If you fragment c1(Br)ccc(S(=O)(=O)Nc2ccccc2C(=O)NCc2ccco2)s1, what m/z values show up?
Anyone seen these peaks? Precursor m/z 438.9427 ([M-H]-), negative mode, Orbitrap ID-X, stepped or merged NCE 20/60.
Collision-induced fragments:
strong (>30%): 78.9183 80.9799 160.9060 438.9427
medium (5-30%): 79.9721 94.9830 96.0449 132.0323 171.0143 172.0221 214.0199
weak (<5%): 57.9752 64.0188 84.9749 145.0401 195.9940 224.8678 235.9838 277.0283
